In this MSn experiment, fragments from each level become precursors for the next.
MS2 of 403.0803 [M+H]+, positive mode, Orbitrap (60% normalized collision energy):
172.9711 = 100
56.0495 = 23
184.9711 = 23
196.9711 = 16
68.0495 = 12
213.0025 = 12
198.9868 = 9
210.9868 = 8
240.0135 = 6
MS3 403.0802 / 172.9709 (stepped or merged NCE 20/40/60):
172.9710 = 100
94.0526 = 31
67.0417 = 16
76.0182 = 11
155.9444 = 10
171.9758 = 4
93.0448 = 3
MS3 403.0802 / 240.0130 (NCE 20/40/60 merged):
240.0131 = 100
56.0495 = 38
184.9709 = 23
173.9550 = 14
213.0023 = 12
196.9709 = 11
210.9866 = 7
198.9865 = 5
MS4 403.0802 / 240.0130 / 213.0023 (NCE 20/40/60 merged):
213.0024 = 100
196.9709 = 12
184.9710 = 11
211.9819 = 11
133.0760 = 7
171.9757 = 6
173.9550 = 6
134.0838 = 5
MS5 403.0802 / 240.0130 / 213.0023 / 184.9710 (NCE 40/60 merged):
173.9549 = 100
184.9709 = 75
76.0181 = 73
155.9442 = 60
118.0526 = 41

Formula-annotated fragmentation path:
C15H24BrN4O2S+, minus C10H18N2O2S gives C5H6BrN2+
C15H24BrN4O2S+, minus C6H13NO2S gives C9H11BrN3+, minus CHN gives C8H10BrN2+, minus C2H4 gives C6H6BrN2+
FORMULA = C15H23BrN4O2S
SMILES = CC1CCN(S(=O)(=O)N2CCN(c3ccc(Br)cn3)CC2)CC1
